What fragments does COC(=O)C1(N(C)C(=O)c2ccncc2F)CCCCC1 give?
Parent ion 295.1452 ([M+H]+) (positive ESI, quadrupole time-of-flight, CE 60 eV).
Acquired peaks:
71.029 | 5; 78.034 | 9 <C5H4N+>; 79.055 | 11 <C6H7+>; 81.070 | 25 <C6H9+>; 96.025 | 5 <C5H3FN+>; 97.033 | 9 <C5H4FN+>; 98.041 | 100 <C5H5FN+>; 114.036 | 3
Ion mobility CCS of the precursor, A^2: 171.1
